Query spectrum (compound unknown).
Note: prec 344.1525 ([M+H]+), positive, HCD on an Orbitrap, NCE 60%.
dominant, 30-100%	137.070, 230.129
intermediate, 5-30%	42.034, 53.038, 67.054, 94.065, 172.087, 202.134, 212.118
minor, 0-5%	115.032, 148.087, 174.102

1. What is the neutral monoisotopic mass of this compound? 343.1467
2. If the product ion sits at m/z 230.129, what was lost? C4H6N2S
3. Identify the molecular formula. C17H21N5OS
4. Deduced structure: Cc1csc(NC(=O)C2CCCN(c3cc4c(nn3)CCC4)C2)n1
